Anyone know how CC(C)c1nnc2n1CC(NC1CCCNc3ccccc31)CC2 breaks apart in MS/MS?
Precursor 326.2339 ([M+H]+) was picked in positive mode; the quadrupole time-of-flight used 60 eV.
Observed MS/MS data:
77.039 5
79.055 3
91.055 17
105.071 5
106.065 11
117.058 49
118.065 100
127.055 3
128.062 7
129.070 12
130.066 78
131.073 100
144.081 9
145.089 4
146.097 80
164.119 4
Ion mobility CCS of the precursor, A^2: 178.2
